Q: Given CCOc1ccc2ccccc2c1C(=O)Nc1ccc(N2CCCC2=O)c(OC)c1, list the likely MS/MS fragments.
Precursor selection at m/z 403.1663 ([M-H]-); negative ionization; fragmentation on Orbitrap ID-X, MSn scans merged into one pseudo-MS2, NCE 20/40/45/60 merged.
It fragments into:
115.0553:22[C9H7-] 121.0407:4 122.0486:2 134.0485:5[C7H6N2O-] 143.0500:100[C10H7O-] 190.0743:14[C10H10N2O2-] 205.0978:17[C11H13N2O2-] 375.1338:7[C22H19N2O4-] 403.1653:21[C24H23N2O4-]
